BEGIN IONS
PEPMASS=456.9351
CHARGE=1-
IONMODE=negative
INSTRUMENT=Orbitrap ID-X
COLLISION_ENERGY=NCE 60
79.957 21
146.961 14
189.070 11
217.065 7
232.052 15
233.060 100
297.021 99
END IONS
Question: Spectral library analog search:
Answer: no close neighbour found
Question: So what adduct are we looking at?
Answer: [M-H]-
Question: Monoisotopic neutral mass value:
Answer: 457.9436
Question: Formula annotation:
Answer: C16H10O10S3
Question: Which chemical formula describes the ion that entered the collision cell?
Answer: C16H9O10S3-
Question: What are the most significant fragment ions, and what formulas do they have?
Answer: 297.021 C16H9O4S-, 79.957 O3S-
Question: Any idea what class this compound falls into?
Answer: Pyrenes
Question: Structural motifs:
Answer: phenol; sulfonic acid; benzene ring
Question: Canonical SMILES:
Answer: O=S(=O)(O)c1cc(O)c2ccc3c(S(=O)(=O)O)cc(S(=O)(=O)O)c4ccc1c2c34
Question: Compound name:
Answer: 8-Hydroxypyrene-1,3,6-trisulfonic acid
